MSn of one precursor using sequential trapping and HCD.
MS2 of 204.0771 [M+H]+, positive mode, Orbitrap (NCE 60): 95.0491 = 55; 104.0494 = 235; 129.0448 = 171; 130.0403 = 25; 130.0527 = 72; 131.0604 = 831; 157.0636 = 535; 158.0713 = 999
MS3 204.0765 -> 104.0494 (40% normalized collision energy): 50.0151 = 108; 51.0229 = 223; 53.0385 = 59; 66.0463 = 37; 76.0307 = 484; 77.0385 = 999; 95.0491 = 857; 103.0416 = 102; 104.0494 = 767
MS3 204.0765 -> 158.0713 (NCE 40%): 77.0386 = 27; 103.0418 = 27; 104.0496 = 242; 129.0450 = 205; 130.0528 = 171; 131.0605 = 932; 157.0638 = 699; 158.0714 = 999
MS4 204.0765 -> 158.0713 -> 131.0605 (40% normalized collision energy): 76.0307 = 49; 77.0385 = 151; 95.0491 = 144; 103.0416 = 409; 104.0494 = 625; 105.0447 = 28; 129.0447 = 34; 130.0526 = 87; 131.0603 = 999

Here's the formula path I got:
C10H10N3O2+ -(CH2O2)-> C9H8N3+ -(CHN)-> C8H7N2+
{"formula": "C10H9N3O2", "smiles": "O=C(O)CNc1ncnc2ccccc12"}
